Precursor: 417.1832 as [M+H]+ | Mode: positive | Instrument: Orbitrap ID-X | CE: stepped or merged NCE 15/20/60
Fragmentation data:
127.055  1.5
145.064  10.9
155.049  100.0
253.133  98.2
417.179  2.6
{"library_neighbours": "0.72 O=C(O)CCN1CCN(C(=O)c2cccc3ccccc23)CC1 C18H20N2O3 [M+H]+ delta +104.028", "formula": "C23H21FN6O", "smiles": "c1(C(=O)N2CCN(Cc3nnnn3-c3cccc(F)c3)CC2)cccc2ccccc12"}
